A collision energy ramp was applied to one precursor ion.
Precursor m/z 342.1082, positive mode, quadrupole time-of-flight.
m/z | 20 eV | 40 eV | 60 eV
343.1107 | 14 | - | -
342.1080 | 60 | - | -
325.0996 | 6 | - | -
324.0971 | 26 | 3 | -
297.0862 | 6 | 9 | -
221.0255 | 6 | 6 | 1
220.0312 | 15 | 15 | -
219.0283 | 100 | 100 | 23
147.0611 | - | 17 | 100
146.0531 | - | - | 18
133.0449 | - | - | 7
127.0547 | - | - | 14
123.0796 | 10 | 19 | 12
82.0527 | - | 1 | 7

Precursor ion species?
[M+H]+
Neutral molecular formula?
C18H16FN3OS
Inferred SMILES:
Cc1nccc(CNC(=O)c2cc(-c3ccc(F)cc3)c(C)s2)n1
